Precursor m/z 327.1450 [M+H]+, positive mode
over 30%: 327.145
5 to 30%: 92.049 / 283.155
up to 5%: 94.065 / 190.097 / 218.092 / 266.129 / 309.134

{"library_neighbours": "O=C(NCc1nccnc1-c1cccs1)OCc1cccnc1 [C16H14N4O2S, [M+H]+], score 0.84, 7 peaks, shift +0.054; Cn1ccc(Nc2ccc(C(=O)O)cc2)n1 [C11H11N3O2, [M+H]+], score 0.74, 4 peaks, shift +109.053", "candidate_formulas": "C17H18N4O3 (-0.5 ppm), C12H21F3N4OS (-3.4 ppm), C12H27ClN4S2 (+3.5 ppm), C17H21ClF2N2 (+4.9 ppm); 24 CHNOPSFCl formulas within 5 ppm", "formula": "C17H18N4O3", "fragments": "283.155 C16H19N4O+, 92.049 C6H6N+", "smiles": "O=C(NCc1ccnc(N2CCCC2=O)c1)OCc1cccnc1", "instrument": "Orbitrap ID-X", "collision_energy": "NCE 20"}
